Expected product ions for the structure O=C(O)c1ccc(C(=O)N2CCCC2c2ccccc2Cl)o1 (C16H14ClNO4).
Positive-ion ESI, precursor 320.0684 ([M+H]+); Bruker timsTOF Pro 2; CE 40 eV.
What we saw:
strong (>30%): 130.0785 [C10H10+] 139.0033 [C6H3O4+]
medium (5-30%): 125.0159 [C7H6Cl+] 128.0628 [C10H8+] 129.0704 [C10H9+] 165.0472 [C10H10Cl+]
weak (<5%): 95.0135 [C5H3O2+]
